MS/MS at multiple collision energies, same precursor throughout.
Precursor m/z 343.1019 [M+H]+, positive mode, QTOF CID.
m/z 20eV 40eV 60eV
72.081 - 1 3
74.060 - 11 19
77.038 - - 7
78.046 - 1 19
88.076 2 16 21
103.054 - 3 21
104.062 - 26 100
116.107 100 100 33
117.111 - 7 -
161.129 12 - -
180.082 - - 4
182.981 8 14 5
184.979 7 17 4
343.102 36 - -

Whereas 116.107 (C6H14NO+) is the most intense fragment under gentle conditions, 104.062 (C8H8+) prevails under harsh ones.
Neutral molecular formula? C15H23BrN2O2
Propose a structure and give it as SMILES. CCCN(CCO)CC(=O)NC(C)c1ccc(Br)cc1
